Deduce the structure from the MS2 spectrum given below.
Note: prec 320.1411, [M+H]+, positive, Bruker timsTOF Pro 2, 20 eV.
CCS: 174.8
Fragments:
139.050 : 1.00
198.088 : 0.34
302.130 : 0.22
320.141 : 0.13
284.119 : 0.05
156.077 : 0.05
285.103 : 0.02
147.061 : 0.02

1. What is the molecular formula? C16H18FN3O3
2. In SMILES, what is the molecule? COc1cc(C(=O)N2CC(O)CC2c2cccc(F)c2)nn1C
3. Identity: 5-(3-fluorophenyl)-1-(5-methoxy-1-methyl-1H-pyrazole-3-carbonyl)pyrrolidin-3-ol
